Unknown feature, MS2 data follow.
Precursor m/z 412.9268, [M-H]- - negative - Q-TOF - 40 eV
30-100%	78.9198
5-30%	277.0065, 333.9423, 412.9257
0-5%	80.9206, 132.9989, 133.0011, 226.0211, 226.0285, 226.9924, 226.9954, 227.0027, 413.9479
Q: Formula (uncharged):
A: C14H11BrN2O4S2
Q: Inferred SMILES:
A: Cc1cc(Br)oc1C(=O)Nc1nc2ccc(S(C)(=O)=O)cc2s1
